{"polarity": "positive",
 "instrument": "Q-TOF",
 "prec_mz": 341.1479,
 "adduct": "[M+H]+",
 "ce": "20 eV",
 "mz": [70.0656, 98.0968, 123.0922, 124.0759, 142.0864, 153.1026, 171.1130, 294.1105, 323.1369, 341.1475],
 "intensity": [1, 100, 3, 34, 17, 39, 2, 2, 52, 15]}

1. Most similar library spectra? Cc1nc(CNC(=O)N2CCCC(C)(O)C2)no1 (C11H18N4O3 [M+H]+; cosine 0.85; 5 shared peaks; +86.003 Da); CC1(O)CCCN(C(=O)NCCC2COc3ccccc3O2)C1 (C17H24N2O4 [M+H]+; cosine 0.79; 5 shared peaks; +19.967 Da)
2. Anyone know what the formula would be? C17H19F3N2O2
3. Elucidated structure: CC1(O)CCCN(C(=O)NCC#Cc2cccc(C(F)(F)F)c2)C1
